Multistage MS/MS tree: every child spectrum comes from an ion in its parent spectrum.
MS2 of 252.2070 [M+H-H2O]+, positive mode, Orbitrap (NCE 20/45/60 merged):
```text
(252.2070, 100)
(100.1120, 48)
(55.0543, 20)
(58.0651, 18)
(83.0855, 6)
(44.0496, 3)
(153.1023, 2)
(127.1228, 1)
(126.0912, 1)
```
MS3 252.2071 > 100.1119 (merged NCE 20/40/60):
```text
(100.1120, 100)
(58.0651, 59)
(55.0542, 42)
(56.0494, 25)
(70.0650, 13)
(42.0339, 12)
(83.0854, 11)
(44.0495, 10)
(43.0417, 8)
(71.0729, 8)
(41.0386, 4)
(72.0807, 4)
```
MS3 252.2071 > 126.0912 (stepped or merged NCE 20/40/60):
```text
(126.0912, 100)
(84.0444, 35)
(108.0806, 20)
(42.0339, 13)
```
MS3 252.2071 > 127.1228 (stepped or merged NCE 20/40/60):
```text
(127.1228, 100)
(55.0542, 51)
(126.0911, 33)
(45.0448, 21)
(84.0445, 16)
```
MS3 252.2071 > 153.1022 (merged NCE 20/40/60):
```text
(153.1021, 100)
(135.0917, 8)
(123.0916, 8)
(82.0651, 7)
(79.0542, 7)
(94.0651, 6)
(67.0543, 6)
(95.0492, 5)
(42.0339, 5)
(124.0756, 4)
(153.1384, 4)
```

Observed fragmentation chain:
C14H26N3O+ -(C8H12N2O)-> C6H14N+
C14H26N3O+ -(C7H14N2)-> C7H12NO+
C14H26N3O+ -(C7H11NO)-> C7H15N2+
C14H26N3O+ -(C6H13N)-> C8H13N2O+
Question: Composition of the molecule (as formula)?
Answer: C14H27N3O2
Question: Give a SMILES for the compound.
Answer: CCC(N)(CC)CNC(=O)C12CNCC1CCOC2
